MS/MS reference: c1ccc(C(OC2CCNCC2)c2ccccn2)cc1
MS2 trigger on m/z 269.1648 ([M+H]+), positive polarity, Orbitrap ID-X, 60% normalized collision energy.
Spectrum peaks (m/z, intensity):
mz,intensity
55.0540,6
56.0492,5
84.0804,5
167.0730,43
168.0808,100
